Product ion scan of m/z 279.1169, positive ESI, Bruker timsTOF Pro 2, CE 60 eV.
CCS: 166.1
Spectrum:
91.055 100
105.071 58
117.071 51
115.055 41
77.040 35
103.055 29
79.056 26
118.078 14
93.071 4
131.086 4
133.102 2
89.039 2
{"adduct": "[M+H]+", "formula": "C14H18N2O2S", "smiles": "c1cnc(C)n1S(=O)(=O)c1ccc(C(C)(C)C)cc1"}
